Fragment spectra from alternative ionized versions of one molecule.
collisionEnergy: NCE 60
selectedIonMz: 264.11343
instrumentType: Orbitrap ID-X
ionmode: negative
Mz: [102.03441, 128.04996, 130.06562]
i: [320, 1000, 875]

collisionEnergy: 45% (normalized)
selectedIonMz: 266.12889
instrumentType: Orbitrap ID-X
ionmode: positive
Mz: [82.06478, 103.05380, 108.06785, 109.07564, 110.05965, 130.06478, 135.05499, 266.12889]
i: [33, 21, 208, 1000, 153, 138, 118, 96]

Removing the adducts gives 265.1207 from 264.11343 as [M-H]-, 265.1216 from 266.12889 as [M+H]+.
So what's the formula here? C16H15N3O
Which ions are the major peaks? from the [M-H]- precursor, 130.06562 C9H8N-; 128.04996 C9H6N-; 102.03441 C7H4N-
Putative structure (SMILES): c1(C#N)cccc(C(C)C(=O)Nc2cnccc2C)c1
